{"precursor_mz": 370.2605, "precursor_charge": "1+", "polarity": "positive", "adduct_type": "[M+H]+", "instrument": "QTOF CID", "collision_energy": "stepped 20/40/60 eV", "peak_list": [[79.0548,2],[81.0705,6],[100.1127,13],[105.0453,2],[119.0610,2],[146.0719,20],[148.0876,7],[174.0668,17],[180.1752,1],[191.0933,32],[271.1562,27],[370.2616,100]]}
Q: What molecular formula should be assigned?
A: C21H31N5O
Q: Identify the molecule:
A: 1,6-dimethyl-N-[4-(4-methylpiperidin-1-yl)cyclohexyl]-1H-pyrazolo[3,4-b]pyridine-4-carboxamide
Q: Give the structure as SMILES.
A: Cc1cc(C(=O)NC2CCC(N3CCC(C)CC3)CC2)c2cnn(C)c2n1
